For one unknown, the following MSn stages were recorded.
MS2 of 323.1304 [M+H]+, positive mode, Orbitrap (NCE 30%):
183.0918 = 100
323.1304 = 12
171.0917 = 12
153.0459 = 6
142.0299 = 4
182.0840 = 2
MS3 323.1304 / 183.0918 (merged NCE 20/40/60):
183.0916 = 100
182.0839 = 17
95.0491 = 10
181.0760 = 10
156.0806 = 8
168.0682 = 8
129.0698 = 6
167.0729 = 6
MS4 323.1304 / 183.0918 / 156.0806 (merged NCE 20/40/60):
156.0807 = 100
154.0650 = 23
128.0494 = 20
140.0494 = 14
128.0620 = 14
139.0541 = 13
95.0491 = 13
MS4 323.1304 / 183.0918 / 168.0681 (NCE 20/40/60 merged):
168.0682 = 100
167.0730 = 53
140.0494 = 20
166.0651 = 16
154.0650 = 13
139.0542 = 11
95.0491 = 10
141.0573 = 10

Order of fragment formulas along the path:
C18H16FN4O+, minus C6H5FN2O gives C12H11N2+, minus CHN gives C11H10N+
C18H16FN4O+, minus C6H5FN2O gives C12H11N2+, minus CH3 gives C11H8N2+
formula: C18H15FN4O
smiles: O=C(c1ccc(F)cn1)N1CCc2c(cnn2-c2ccccc2)C1
